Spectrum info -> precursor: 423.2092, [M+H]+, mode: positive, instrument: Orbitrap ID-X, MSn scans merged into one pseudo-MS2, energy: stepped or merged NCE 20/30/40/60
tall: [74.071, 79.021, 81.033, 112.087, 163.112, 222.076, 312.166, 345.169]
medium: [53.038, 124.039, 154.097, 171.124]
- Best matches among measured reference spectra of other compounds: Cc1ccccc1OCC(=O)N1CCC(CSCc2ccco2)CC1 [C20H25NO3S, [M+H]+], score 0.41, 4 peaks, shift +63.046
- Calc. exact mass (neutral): 422.2026
- Formula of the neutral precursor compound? C17H26N8O5
- Note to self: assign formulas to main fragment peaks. 312.166 C13H22N5O4+, 81.033 C5H5O+, 74.071 C2H8N3+
- SMILES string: CN(CCC(N)CC(=O)NC1C=CC(n2ccc(N)nc2=O)OC1C(=O)O)C(=N)N
- What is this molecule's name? Blasticidin S
- Family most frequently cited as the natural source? Streptomycetaceae
